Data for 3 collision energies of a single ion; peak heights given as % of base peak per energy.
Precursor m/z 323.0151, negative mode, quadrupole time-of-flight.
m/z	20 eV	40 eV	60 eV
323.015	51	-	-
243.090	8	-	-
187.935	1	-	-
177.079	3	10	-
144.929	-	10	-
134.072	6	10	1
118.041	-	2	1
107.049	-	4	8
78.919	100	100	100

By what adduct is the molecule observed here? [M-H]-. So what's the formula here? C12H13BrN4O2. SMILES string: n1[nH]cnc1C1CCCCN1C(=O)c1ccoc1Br.
